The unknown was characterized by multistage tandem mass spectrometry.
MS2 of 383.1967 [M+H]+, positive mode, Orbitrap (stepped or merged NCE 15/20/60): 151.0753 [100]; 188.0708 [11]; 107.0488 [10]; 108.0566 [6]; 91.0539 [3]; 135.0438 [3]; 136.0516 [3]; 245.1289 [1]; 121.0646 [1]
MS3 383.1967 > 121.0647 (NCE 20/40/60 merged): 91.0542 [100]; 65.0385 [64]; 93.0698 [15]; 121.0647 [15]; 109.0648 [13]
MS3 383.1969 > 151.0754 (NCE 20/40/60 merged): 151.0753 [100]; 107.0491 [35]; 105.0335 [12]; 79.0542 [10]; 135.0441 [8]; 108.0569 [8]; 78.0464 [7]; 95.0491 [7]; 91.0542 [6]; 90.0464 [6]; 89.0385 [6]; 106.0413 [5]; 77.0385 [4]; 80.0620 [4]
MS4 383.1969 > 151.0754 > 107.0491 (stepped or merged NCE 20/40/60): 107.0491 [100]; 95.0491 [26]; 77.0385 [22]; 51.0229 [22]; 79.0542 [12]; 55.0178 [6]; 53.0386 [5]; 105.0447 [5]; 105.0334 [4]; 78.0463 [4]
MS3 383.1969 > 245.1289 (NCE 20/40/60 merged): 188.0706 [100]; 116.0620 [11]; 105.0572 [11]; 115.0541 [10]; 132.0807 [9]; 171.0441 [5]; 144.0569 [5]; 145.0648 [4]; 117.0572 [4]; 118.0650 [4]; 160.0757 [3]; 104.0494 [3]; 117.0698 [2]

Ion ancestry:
C22H27N2O4+ -(C14H18N2O3)-> C8H9O+
C22H27N2O4+ -(C13H16N2O2)-> C9H11O2+ -(C2H4O)-> C7H7O+
C22H27N2O4+ -(C8H10O2)-> C14H17N2O2+
1. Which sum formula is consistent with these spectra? C22H26N2O4
2. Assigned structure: CCN(Cc1ccc(OC)c(OC)c1)C(=O)c1ccc2c(c1)CCCC(=O)N2
